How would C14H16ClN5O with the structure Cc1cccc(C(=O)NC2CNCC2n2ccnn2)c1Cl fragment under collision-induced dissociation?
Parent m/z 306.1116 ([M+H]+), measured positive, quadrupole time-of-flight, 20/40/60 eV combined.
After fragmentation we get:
major: 125.0158 [C7H6Cl+] / 153.0107 [C8H6ClO+] / 306.1124 [C14H17ClN5O+]. moderate: 68.0504 [C4H6N+] / 83.0612 [C4H7N2+] / 89.0394 [C7H5+] / 99.0003 / 137.0827 [C6H9N4+] / 170.0373 [C8H9ClNO+]. minor: 127.0317 [C7H8Cl+] / 237.0796 [C12H14ClN2O+] / 278.1064.
